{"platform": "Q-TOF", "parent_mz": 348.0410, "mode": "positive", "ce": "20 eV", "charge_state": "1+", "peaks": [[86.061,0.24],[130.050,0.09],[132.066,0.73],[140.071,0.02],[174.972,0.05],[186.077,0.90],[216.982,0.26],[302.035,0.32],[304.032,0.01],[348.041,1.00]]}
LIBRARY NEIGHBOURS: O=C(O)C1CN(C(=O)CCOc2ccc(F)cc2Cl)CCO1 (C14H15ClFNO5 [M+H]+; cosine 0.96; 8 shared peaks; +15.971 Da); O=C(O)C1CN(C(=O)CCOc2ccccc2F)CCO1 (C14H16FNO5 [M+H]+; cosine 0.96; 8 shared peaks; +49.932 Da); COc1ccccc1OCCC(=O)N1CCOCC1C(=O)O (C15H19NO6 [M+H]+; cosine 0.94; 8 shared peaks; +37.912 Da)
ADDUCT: [M+H]+
CANDIDATE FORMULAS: C7H14ClF4N3O4S (+2.2 ppm), C14H15Cl2NO5 (+2.9 ppm), C20H10ClNO3 (-3.5 ppm); 108 CHNOPSFCl formulas within 10 ppm
FORMULA: C14H15Cl2NO5
NEUTRAL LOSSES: CH2O2 (formic acid (or H2O + CO)) to 302.035
SMILES: O=C(O)C1CN(C(=O)CCOc2cccc(Cl)c2Cl)CCO1
